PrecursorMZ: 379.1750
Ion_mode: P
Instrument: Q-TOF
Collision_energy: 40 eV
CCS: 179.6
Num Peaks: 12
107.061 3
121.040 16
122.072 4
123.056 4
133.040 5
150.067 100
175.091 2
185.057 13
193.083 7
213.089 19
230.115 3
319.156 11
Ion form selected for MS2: [M+H]+. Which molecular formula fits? C19H21F3N4O. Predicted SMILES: c12n[nH]c(C(=O)N3CCCC3(C)c3ccc(C(F)(F)F)cc3)c1CNCC2.
